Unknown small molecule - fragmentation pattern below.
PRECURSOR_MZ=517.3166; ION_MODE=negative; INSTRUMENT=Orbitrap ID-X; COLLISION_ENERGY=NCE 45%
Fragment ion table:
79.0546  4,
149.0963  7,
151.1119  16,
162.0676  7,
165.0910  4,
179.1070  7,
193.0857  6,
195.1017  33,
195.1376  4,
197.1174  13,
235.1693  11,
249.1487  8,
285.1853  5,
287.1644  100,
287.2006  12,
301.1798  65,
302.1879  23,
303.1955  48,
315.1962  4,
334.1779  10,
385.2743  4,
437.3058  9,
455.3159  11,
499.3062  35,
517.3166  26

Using [M-H]-, the arithmetic 517.3166 + 1.0073 gives 518.3239 Da for M.
Accurate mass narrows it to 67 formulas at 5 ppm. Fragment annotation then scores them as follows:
C24H47FN6OS2 +0.4 ppm, 94%
C30H46O7 -0.9 ppm, 100%
C26H43ClN8O -1.9 ppm, 94%
C21H40F2N10O3 -2.7 ppm, 98%
Parsimony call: C30H46O7 (-0.9 ppm, RDBE 8) beats C21H40F2N10O3, which covers the fragments equally but needs more heteroatom kinds.
Major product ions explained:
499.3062 C30H43O6-, loss of water (H2O)
303.1955 C19H27O3-, loss of C11H18O4
302.1879 C19H26O3-, loss of C11H19O4
301.1798 C19H25O3-, loss of C11H20O4
287.2006 C19H27O2-, loss of C11H18O5
287.1644 C18H23O3-, loss of C12H22O4
197.1174 C11H17O3-, loss of C19H28O4
195.1017 C11H15O3-, loss of C19H30O4
151.1119 C10H15O-, loss of C20H30O6
Structural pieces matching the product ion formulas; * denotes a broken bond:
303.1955 *C1(C)CC(=O)C2=C(C(O)CC3C2(C)CCC(O)C3(C)C)C1(*)C
302.1879 *C1(C)CC(=O)C2=C(C(O)CC3C2(C)CCC(O)C3(C)C)C1(*)C
301.1798 *C1(C)CC(=O)C2=C(C(O)CC3C2(C)CCC(O)C3(C)C)C1(*)C
151.1119 *CC1C(*)(C)CCC(O)C1(C)C
The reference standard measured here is Ganoderic Acid C2, C30H46O7, C12=C(C(O)CC3C1(C)CCC(O)C3(C)C)C1(C)C(O)CC(C(C)CC(=O)CC(C)C(=O)O)C1(C)CC2=O.
Stereochemistry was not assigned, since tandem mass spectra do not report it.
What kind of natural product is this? Terpenoids; Triterpenoids; Lanostane, Tirucallane and Euphane triterpenoids
